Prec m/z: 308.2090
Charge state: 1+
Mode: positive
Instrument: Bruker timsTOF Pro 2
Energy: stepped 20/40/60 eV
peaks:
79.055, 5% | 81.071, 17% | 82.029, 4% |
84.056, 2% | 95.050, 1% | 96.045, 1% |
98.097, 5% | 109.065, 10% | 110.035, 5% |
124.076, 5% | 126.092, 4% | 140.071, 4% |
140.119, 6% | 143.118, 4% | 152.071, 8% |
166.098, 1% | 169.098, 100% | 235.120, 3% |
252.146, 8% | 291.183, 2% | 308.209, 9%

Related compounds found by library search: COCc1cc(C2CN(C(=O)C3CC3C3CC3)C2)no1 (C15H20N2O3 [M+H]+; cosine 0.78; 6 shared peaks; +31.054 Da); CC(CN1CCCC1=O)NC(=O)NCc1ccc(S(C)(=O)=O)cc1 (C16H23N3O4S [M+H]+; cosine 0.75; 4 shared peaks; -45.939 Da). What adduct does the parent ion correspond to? [M+H]+. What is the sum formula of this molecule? C15H25N5O2. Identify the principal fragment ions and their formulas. 252.146 C11H18N5O2+, 169.098 C8H13N2O2+, 152.071 C8H10NO2+, 140.119 C7H14N3+, 124.076 C7H10NO+, 109.065 C7H9O+, 98.097 C6H12N+, 81.071 C6H9+. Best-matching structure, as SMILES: C1CC(C(N)=O)CN(C(=O)Nc2cnn(C(C)(C)C)c2)C1C. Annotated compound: N1-(1-tert-butyl-1H-pyrazol-4-yl)-6-methylpiperidine-1,3-dicarboxamide.
